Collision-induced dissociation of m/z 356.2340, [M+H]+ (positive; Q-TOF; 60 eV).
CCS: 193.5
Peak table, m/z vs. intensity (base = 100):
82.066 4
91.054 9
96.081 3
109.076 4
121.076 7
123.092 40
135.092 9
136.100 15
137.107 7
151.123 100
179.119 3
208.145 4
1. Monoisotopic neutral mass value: 355.2260
2. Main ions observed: 151.123 C9H15N2+, 137.107 C8H13N2+, 136.100 C8H12N2+, 135.092 C8H11N2+, 123.092 C7H11N2+, 121.076 C7H9N2+, 109.076 C6H9N2+, 91.054 C7H7+
3. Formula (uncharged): C21H29N3O2
4. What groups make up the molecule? amide, alcohol, benzene ring, pyrrolidine, pyrazole
5. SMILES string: CCc1nn(C)c(CC)c1CC(=O)N1CCC(CO)(c2ccccc2)C1
